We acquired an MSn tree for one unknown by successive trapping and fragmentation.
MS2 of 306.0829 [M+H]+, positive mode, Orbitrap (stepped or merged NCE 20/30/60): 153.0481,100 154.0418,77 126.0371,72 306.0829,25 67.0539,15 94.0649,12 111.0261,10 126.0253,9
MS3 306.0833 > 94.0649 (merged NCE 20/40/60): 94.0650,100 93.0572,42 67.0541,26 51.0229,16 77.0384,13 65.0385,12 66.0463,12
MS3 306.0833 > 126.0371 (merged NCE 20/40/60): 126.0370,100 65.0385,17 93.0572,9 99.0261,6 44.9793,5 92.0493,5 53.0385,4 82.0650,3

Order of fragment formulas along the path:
C15H17ClN3S+ -(C9H9ClN2)-> C6H8NS+
Elemental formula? C15H16ClN3S. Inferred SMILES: CC(=NNc1nc2c(s1)CCCC2)c1ccc(Cl)cc1.
